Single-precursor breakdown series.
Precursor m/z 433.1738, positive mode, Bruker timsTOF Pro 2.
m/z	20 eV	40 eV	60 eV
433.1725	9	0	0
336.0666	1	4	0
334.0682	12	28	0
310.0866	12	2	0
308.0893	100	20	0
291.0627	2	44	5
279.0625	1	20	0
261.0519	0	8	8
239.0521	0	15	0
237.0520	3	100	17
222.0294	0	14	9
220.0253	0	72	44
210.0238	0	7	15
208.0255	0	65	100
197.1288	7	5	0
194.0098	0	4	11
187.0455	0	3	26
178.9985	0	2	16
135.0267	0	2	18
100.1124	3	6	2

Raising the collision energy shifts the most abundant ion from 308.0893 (C14H18N3OS2+) to 208.0255 (C10H10NS2+).
Give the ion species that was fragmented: [M+H]+. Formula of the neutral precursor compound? C21H28N4O2S2. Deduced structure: Cc1nc(-c2cc3c(s2)CCN(C(=O)CCNC(=O)NC2CCCCC2)C3)cs1.
